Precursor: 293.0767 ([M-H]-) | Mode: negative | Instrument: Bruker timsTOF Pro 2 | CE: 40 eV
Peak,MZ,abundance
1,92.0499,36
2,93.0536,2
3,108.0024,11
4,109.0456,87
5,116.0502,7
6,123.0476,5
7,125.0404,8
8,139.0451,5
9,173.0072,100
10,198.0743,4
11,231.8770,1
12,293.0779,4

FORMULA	C14H15FN2O2S
SMILES	Cc1ccc(CNS(=O)(=O)c2ccc(F)c(C)c2)cn1
